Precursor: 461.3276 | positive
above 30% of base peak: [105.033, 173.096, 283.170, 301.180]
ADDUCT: [M+H-H2O]+
NEUTRAL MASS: 478.3294
FORMULA: C28H46O6
RDBE: 6
SMILES: OC12CCC(C(C)(O)C(O)CC(C)C(C)C)C1(C)CCC1C2=CC(=O)C2CC(O)C(O)CC21C
MAIN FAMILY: Polyporaceae
INSTRUMENT: Orbitrap ID-X
COLLISION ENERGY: NCE 60%
